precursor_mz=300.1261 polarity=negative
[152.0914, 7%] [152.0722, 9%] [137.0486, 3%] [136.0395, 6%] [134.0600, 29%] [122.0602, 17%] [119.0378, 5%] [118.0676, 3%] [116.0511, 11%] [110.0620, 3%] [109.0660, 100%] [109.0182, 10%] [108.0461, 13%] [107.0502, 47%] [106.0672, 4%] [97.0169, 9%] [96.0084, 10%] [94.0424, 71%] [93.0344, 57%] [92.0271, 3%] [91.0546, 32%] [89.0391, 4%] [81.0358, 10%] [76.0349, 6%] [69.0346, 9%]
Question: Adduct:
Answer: [M-H]-
Question: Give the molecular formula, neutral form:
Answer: C17H19NO4
Question: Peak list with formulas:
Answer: 109.0660 C7H9O-; 107.0502 C7H7O-; 94.0424 C6H6O-; 93.0344 C6H5O-; 91.0546 C7H7-
Question: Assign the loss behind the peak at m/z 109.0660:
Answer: C10H9NO3
Question: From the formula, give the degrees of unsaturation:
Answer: 9
Question: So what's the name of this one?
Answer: 4-(2-{[2-(propan-2-yl)furan-3-yl]formamido}ethyl)benzoic acid
Question: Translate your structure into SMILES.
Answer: CC(C)c1occc1C(=O)NCCc1ccc(C(=O)O)cc1
Question: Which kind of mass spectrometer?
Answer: Bruker timsTOF Pro 2
Question: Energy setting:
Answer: 60 eV
Question: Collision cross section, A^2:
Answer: 176.9
